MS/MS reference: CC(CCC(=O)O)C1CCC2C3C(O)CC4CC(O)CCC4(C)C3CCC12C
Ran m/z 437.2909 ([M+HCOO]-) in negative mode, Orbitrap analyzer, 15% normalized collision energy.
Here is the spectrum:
44.998/13.4 CHO2-
391.285/100.0 C24H39O4-
409.296/2.3
437.291/6.2
